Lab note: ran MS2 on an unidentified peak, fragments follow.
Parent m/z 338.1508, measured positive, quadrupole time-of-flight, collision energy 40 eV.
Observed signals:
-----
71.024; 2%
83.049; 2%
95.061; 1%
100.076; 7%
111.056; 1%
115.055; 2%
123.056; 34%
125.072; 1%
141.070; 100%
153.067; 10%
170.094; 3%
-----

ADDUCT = [M+H]+
NEUTRAL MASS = 337.1426
PRECURSOR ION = C19H20N3O3+
FRAGMENTS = 153.067 C7H9N2O2+; 141.070 C11H9+; 123.056 C6H7N2O+; 100.076 C5H10NO+
FORMULA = C19H19N3O3
RDBE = 12
GROUPS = amide; benzene ring
SMILES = c1c(CC(=O)NC2(c3ncon3)CCOCC2)ccc2ccccc12
